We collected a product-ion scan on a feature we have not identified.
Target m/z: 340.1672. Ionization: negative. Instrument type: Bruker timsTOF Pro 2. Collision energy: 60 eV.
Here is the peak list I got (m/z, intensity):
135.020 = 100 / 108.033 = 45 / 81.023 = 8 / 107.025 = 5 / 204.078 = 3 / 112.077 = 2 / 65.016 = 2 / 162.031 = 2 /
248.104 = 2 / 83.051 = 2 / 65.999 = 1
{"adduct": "[M-H]-", "formula": "C19H23N3O3", "rdbe": "10", "groups": "alcohol; urea; benzene ring; pyridine; pyrrolidine", "smiles": "C1CN(C(=O)Nc2ccnc(OCc3ccccc3)c2)CC1C(C)O", "name": "N-[2-(benzyloxy)pyridin-4-yl]-3-(1-hydroxyethyl)pyrrolidine-1-carboxamide"}
